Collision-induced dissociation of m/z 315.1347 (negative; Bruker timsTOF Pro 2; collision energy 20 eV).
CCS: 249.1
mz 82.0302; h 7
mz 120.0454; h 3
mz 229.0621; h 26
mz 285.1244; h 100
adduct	[M-H]-
neutral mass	316.1423
candidate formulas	C17H20N2O4 (-1.0 ppm), C18H21FN2S (+3.3 ppm), C14H27ClF2OS (-6.1 ppm), C17H20F4O (-9.7 ppm); 46 CHNOPSFCl formulas within 10 ppm
formula	C17H20N2O4
fragments	285.1244 C16H17N2O3-; 229.0621 C12H9N2O3-; 82.0302 C4H4NO-
rdbe	9
smiles	Cc1onc(CO)c1C(=O)NC1CC(C)(C)Oc2ccccc21
name	N-(2,2-dimethyl-3,4-dihydro-2H-1-benzopyran-4-yl)-3-(hydroxymethyl)-5-methyl-1,2-oxazole-4-carboxamide
